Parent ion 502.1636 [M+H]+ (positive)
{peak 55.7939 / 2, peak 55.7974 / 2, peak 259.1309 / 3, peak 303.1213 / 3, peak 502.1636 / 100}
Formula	C24H27N3O7S
Rdbe	13
Smiles	CC(C)Oc1ccc(S(=O)(=O)N2CCN(c3ccc(-c4ncco4)c(OCC(=O)O)c3)CC2)cc1
Name	Asapiprant
Instrument	Orbitrap ID-X
Collision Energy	NCE 20
